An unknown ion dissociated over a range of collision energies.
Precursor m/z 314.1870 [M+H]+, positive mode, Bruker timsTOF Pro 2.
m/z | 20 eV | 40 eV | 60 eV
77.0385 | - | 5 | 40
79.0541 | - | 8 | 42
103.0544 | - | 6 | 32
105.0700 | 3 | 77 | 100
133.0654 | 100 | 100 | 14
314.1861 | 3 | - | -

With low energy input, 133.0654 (C9H9O+) is the prominent product ion; with high energy input, 105.0700 (C8H9+) is.
{"fragments": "133.0654 C9H9O+; 105.0700 C8H9+; 103.0544 C8H7+; 77.0385 C6H5+", "formula": "C18H23N3O2", "name": "N-[1-(3-cyclopropyl-1,2,4-oxadiazol-5-yl)-2-methylpropyl]-3,5-dimethylbenzamide", "smiles": "c1(C(=O)NC(c2nc(C3CC3)no2)C(C)C)cc(C)cc(C)c1"}
